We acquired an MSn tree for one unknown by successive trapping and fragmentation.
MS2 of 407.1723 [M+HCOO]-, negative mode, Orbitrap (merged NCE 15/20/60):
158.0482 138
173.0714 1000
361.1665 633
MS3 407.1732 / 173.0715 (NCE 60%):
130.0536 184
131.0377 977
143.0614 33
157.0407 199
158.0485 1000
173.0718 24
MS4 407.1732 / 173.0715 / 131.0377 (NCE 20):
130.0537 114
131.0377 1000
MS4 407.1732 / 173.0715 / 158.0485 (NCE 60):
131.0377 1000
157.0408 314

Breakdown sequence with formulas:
C22H23N4O4-, minus C12H14N2O3 gives C10H9N2O-, minus C2H4N gives C8H5NO-
C22H23N4O4-, minus C12H14N2O3 gives C10H9N2O-, minus CH3 gives C9H6N2O-
{"formula": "C21H22N4O2", "smiles": "Cn1c(=O)ccc2ccc(NC(=O)NCCN3CCc4ccccc43)cc21"}
